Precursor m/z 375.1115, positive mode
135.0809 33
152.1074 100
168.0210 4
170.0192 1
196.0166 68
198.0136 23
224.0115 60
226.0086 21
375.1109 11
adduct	[M+H]+
formula	C19H19ClN2O4
groups	amide, lactam, methoxy, benzene ring, aryl chloride
smiles	COc1ccccc1CCNC(=O)CN1C(=O)COc2ccc(Cl)cc21
instrument	Bruker timsTOF Pro 2
collision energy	20 eV
ccs	180.6
